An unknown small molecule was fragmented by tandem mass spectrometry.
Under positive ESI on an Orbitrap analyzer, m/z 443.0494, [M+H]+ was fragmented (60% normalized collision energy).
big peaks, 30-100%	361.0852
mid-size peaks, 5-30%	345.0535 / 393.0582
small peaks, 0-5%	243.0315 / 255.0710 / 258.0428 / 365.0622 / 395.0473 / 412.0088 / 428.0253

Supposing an [M+H]+ ion, M works out to 443.0494 - 1.0073 = 442.0421 Da.
Of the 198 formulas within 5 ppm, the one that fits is C21H16Cl2N4OS (-0.1 ppm, RDBE 15).
Fragment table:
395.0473 C20H13Cl2N4O+, loss of methanethiol (CH4S)
393.0582 C20H14ClN4OS+, loss of CH3Cl
361.0852 C20H14ClN4O+, loss of CH3ClS
345.0535 C19H10ClN4O+, loss of C2H7ClS
With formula C21H16Cl2N4OS, the structure that explains the spectrum is CSc1cccc(Nc2ncc3cc(-c4c(Cl)cccc4Cl)c(=O)n(C)c3n2)c1.
Which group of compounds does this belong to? Organoheterocyclic compounds > Pyridines and derivatives > Phenylpyridines
